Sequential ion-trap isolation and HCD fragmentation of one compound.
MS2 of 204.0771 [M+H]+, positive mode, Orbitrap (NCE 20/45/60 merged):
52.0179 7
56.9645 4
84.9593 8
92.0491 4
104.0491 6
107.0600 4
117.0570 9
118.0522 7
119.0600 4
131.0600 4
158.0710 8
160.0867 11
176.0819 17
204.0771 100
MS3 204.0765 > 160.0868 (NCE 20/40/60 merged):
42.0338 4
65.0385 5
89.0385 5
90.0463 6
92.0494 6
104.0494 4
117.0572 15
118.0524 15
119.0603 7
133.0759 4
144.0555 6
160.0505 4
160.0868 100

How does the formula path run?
C10H10N3O2+ -(CO2)-> C9H10N3+
Q: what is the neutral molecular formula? C10H9N3O2. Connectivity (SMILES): Cn1cc(-c2cncc(C(=O)O)c2)cn1.
